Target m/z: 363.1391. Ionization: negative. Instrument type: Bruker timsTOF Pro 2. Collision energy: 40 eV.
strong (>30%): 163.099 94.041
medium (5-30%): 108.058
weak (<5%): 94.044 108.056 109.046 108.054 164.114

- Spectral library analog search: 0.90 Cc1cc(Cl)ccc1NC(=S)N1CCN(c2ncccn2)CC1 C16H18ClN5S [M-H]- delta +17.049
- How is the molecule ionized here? [M-H]-
- Formulas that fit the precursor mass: C11H24N8O2S2 (0.0 ppm), C16H18F2N6O2 (+1.2 ppm), C15H28ClF3O2S (+3.6 ppm), C15H20N6O5 (-8.6 ppm), C14H28Cl2F2N2O2 (-8.8 ppm); 92 CHNOPSFCl formulas within 10 ppm
- Which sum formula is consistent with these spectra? C16H18F2N6O2
- Product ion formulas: 163.099 C8H11N4-; 94.041 C4H4N3-
- Present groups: urea; pyridine; piperazine; pyrimidine
- Can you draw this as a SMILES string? O=C(Nc1cccnc1OCC(F)F)N1CCN(c2ncccn2)CC1
- Name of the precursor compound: N-[2-(2,2-difluoroethoxy)pyridin-3-yl]-4-(pyrimidin-2-yl)piperazine-1-carboxamide
